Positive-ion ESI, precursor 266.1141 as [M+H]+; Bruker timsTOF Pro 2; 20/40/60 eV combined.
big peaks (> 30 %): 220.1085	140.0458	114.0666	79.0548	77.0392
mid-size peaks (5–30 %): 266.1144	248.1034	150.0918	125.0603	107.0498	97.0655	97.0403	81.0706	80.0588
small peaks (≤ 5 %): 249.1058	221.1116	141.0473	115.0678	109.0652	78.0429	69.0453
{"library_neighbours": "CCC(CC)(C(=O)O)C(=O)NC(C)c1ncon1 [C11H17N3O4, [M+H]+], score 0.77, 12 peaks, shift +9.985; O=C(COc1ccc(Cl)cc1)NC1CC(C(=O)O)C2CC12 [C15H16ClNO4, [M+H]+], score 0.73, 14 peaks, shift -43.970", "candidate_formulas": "C12H15N3O4 (+2.1 ppm), C15H14F3N (-3.8 ppm), C11H20ClNO4 (-4.8 ppm), C10H20FN3S2 (-5.4 ppm), C12H15F4NO (-8.1 ppm); 17 CHNOPSFCl formulas within 10 ppm", "formula": "C12H15N3O4", "fragments": "220.1085 C11H14N3O2+, 140.0458 C5H6N3O2+, 114.0666 C4H8N3O+, 79.0548 C6H7+, 77.0392 C6H5+", "smiles": "CC(NC(=O)C1(C(=O)O)CC=CCC1)c1ncon1"}
